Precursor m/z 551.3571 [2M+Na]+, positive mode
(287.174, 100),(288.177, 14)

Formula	C15H24N2O2
Instrument	Bruker timsTOF Pro 2
Collision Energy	40 eV
Ccs	234.3
